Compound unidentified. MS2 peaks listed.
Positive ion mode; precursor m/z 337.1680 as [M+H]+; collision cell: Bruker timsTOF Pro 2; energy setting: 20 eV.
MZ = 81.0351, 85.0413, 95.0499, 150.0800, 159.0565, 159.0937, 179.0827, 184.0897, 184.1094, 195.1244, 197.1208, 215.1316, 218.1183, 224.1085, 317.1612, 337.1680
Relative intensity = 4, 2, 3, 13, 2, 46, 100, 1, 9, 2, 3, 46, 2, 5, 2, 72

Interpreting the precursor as [M+H]+ gives M = 337.1680 - 1.0073, i.e. 336.1607 Da.
Mass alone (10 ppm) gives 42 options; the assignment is C16H21FN4O3, error +2.8 ppm, RDBE 8.
Taking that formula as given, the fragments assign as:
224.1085 C12H15FNO2+, loss of C4H7N3O
215.1316 C9H16FN4O+, loss of C7H6O2
159.0937 C7H12FN2O+, loss of C9H10N2O2
Portions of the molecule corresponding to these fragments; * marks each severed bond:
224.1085 *C(F)CC(*)CN(C)C(=O)CCc1ccco1
215.1316 *N(C)CC1CC(F)CN1c1nnc(C)o1
159.0937 *C(=O)N(C)CC1CC(F)CN1*
Result: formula C16H21FN4O3, SMILES Cc1nnc(N2CC(F)CC2CN(C)C(=O)CCc2ccco2)o1
